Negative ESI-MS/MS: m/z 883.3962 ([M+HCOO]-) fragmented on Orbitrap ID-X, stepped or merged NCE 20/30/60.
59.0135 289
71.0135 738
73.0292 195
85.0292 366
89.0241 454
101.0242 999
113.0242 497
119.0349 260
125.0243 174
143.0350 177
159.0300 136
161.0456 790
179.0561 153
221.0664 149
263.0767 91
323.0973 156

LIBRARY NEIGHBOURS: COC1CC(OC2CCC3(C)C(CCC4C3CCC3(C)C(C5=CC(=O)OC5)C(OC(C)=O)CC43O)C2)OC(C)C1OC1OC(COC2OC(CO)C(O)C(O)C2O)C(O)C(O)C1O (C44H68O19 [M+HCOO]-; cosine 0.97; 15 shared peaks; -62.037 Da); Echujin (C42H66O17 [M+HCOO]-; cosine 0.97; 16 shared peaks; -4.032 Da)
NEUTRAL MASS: 838.3987
FORMULA: C42H62O17
FRAGMENTS: 161.0456 C6H9O5-, 101.0242 C4H5O3-, 71.0135 C3H3O2-
CLASS: Organic oxygen compounds > Organooxygen compounds > Carbohydrates and carbohydrate conjugates
NP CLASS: Terpenoids / Steroids
SMILES: COC1CC(OC2CCC3(C)C(CCC45OC46CC=C(C4=CC(=O)OC4)C6(C)CCC35)C2)OC(C)C1OC1OC(COC2OC(CO)C(O)C(O)C2O)C(O)C(O)C1O
NAME: Dehydroadynerigenin beta-neritrioside
REPORTED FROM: Nerium oleander
